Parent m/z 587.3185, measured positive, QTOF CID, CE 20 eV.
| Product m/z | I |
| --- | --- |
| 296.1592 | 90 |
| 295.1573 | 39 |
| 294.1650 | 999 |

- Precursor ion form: [2M+H]+
- What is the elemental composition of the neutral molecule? C15H23N3OS
- Formula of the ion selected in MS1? C30H47N6O2S2+
- Assign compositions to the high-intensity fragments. 294.1650 C15H24N3OS+
